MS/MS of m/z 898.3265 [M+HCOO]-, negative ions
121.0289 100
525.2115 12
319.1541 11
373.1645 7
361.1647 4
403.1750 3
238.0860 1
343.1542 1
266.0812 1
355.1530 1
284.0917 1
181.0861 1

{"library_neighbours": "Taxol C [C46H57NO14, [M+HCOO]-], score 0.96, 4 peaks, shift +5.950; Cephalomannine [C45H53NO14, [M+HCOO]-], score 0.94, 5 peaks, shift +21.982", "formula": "C47H51NO14", "class": "Diterpenoids", "groups": "ester; amide; ketone; alcohol; benzene ring", "smiles": "OC12CC(OC(=O)C(O)C(NC(=O)c3ccccc3)c3ccccc3)C(C)=C(C(OC(C)=O)C(=O)C3(C)C(O)CC4OCC4(OC(C)=O)C3C1OC(=O)c1ccccc1)C2(C)C", "main_genus": "Taxus", "instrument": "Orbitrap ID-X", "collision_energy": "NCE 20%"}
